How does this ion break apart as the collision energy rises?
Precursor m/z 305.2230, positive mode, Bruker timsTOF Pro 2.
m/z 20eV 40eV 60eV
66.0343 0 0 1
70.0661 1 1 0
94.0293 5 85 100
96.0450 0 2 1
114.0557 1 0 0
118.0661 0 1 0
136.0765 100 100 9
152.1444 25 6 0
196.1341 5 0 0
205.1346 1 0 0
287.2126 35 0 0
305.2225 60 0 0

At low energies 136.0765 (C8H10NO+) dominates the spectrum; 94.0293 (C5H4NO+) does so at high energies.
Ionization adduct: [M+H]+. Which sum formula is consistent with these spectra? C18H28N2O2. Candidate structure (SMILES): CC(C)n1cccc1C(=O)N1CCCC1C1CCCCC1O.
